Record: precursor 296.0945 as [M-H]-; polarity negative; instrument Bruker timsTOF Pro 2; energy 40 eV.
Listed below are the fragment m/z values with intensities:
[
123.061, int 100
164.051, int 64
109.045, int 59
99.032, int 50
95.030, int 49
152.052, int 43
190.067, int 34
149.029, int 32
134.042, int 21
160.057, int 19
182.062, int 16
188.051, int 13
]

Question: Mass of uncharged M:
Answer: 297.1013
Question: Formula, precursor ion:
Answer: C14H15FNO5-
Question: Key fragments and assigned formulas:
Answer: 123.061 C8H8F-; 109.045 C7H6F-; 99.032 C4H5NO2-
Question: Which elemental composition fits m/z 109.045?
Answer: C7H6F-
Question: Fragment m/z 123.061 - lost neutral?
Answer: C6H7NO5
Question: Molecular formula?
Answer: C14H16FNO5
Question: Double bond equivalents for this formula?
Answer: 7
Question: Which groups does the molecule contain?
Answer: carboxylic acid; amide; benzene ring; aryl fluoride
Question: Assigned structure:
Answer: O=C(O)CN(Cc1ccc(F)cc1)C(=O)C1COCCO1
